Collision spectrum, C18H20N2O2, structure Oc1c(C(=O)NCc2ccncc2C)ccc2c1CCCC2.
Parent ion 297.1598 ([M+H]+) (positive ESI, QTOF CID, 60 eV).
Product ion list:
+++ over 30%	94.0655 [C6H8N+] 106.0655 [C7H8N+]
++ 5 to 30%	77.0388 [C6H5+] 91.0546 [C7H7+] 123.0920 [C7H11N2+] 175.0761 [C11H11O2+]
+ up to 5%	78.0344 [C5H4N+] 79.0545 [C6H7+] 107.0496 [C7H7O+] 108.0705 [C6H8N2+] 117.0704 [C9H9+] 119.0861 [C9H11+] 128.0623 [C10H8+] 132.0573 [C9H8O+]
CCS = 180.9
